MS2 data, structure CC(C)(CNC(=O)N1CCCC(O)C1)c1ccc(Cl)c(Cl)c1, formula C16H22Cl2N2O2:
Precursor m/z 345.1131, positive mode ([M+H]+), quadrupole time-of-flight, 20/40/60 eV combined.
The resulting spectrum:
mz=84.0812 int=100 <C5H10N+>
mz=102.0921 int=75 <C5H12NO+>
mz=345.1139 int=52 <C16H23Cl2N2O2+>
mz=158.9773 int=14
mz=128.0714 int=13 <C6H10NO2+>
mz=218.0505 int=4 <C10H14Cl2N+>
mz=110.0607 int=3 <C6H8NO+>
mz=327.1028 int=3 <C16H21Cl2N2O+>
mz=82.0655 int=2 <C5H8N+>
mz=67.0547 int=2 <C5H7+>
